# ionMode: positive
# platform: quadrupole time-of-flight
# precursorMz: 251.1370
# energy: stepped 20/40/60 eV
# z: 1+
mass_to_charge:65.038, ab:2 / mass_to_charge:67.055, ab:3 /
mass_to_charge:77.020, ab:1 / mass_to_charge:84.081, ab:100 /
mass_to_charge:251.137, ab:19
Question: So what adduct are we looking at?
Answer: [M+H-H2O]+
Question: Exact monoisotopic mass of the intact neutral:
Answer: 268.1399
Question: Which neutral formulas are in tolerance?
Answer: C11H19F3N2O2 (+1.6 ppm), C14H21FN2S (-2.5 ppm), C11H22F2N2OS (-6.7 ppm); 15 CHNOPSFCl formulas within 10 ppm
Question: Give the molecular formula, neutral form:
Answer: C11H19F3N2O2
Question: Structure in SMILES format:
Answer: CC(C)C(NC(=O)NC1CC(C)(O)C1)C(F)(F)F
